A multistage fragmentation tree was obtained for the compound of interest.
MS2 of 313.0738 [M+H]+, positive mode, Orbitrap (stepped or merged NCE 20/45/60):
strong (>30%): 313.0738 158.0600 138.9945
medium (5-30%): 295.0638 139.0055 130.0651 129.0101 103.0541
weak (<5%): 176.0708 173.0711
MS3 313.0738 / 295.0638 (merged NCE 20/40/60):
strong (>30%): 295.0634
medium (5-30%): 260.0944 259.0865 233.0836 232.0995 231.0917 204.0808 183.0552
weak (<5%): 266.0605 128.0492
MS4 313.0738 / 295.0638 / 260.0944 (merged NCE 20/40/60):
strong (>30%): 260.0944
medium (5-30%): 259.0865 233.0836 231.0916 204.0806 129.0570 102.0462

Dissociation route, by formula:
C17H14ClN2O2+, minus H2O gives C17H12ClN2O+, minus Cl gives C17H12N2O+
- What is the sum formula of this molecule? C17H13ClN2O2
- What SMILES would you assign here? O=C(NCc1cncc(-c2ccco2)c1)c1cccc(Cl)c1
